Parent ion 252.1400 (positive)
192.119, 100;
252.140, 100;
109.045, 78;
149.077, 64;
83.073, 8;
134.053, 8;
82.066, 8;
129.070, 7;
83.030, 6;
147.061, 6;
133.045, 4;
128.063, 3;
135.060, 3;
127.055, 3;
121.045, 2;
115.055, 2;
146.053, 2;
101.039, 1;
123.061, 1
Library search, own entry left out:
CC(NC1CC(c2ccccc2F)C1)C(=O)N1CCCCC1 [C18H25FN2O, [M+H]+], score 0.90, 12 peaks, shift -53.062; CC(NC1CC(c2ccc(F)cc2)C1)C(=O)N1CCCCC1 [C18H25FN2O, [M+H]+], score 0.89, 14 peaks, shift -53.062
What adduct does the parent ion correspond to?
[M+H]+
Write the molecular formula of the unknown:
C14H18FNO2
Label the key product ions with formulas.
192.119 C12H15FN+, 149.077 C10H10F+, 134.053 C9H7F+, 109.045 C7H6F+, 83.073 C5H9N+
Any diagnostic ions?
109.045 = fluorobenzyl
Inferred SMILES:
O=C(O)CCN1CCC(Cc2ccc(F)cc2)C1
Instrument:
Bruker timsTOF Pro 2
Energy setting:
20/40/60 eV combined
